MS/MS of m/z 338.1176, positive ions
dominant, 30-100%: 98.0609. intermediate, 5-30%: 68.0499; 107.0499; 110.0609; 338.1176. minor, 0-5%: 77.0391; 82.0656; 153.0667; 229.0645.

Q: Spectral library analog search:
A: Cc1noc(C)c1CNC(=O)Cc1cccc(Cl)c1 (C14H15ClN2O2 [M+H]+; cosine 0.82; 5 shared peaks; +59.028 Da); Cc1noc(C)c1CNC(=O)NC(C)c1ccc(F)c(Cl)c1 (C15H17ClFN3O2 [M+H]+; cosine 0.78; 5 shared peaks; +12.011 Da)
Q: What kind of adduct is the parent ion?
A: [M+H]+
Q: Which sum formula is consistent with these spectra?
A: C15H19N3O4S
Q: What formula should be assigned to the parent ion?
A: C15H20N3O4S+
Q: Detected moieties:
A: sulfone, urea, benzene ring
Q: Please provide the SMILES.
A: Cc1noc(C)c1CNC(=O)NCc1ccc(S(C)(=O)=O)cc1
Q: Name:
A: 3-[(3,5-dimethyl-1,2-oxazol-4-yl)methyl]-1-[(4-methanesulfonylphenyl)methyl]urea
Q: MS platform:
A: Bruker timsTOF Pro 2
Q: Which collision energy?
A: 20/40/60 eV combined
Q: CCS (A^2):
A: 163.8
